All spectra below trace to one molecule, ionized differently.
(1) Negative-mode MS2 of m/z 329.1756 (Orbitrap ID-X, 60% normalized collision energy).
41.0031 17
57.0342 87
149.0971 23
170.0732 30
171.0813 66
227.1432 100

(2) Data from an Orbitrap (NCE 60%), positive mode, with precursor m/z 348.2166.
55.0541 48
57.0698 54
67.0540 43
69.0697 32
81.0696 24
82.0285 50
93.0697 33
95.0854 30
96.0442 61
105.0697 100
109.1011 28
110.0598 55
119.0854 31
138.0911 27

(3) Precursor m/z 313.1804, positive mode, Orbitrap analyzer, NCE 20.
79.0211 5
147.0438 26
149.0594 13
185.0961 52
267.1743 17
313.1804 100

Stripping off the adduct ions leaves 330.1829 from 329.1756 as [M-H]-; 330.1828 from 348.2166 as [M+NH4]+; 330.1837 from 313.1804 as [M+H-H2O]+.
Empirical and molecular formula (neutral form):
C20H26O4
Annotate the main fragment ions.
from the [M+H-H2O]+ precursor, 267.1743 C19H23O+; 185.0961 C13H13O+; 149.0594 C9H9O2+; 147.0438 C9H7O2+
Structure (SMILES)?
CC(C)(O)c1ccc2c(c1)C(=O)CC1C(C)(C(=O)O)CCCC21C
Which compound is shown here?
15-Hydroxy-7-oxodehydroabietic acid
